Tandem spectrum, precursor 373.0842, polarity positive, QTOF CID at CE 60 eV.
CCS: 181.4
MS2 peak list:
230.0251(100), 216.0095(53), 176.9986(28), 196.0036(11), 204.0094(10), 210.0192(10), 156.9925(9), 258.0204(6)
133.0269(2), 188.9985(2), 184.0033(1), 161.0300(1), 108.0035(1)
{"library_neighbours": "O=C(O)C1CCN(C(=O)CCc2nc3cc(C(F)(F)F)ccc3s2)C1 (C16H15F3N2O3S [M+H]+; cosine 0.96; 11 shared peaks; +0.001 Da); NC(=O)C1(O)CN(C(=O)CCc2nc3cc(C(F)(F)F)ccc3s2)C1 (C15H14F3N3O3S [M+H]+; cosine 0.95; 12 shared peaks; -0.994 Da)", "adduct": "[M+H]+", "candidate_formulas": "C24H11F3O (+1.9 ppm), C8H20ClF3N6OS2 (-3.1 ppm), C16H15F3N2O3S (+3.7 ppm), C10H20F3O9P (-7.5 ppm); 161 CHNOPSFCl formulas within 10 ppm", "formula": "C16H15F3N2O3S", "fragments": "258.0204 C11H7F3NOS+", "groups": "carboxylic acid, amide, benzene ring, pyrrolidine, thiazole, trifluoromethyl", "smiles": "O=C(O)C1CCCN1C(=O)CCc1nc2cc(C(F)(F)F)ccc2s1"}
